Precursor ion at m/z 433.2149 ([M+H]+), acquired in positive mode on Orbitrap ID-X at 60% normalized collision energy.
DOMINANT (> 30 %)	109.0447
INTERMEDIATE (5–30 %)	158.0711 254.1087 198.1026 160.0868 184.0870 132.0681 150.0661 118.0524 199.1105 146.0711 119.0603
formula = C24H25FN6O
name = Mizolastine
smiles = c1ccc2nc(N3CCC(N(C)c4nccc(=O)[nH]4)CC3)n(Cc3ccc(F)cc3)c2c1
